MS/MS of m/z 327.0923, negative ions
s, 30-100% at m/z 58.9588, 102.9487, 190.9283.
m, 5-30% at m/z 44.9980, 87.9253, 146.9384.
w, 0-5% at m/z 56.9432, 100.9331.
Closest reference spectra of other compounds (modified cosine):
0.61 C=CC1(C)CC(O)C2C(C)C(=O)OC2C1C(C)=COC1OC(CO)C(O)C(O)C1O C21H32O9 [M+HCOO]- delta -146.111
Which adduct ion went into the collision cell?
[M-H]-
MolecularFormula:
C16H16N4O2S
Elemental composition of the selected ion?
C16H15N4O2S-
Functional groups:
amide, thiophene, pyrazole
Proposed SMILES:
Cn1nc(-c2cccs2)cc1CNC(=O)c1cc(C2CC2)on1
Instrument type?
Orbitrap ID-X, MSn scans merged into one pseudo-MS2
Collision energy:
NCE 15/20/40/60 merged
